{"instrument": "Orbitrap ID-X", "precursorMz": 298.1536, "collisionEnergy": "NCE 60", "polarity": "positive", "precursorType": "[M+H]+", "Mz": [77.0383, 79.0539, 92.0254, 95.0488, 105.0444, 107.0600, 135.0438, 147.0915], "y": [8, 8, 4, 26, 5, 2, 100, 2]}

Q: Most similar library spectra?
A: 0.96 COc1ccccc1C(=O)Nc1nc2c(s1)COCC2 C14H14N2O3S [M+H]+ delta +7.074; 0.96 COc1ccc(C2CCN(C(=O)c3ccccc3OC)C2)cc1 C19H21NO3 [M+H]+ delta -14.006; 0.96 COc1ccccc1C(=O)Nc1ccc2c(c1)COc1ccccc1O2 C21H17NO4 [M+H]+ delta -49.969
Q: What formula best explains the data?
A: C17H19N3O2
Q: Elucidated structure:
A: COc1ccccc1C(=O)NC1CCN(c2ccccn2)C1
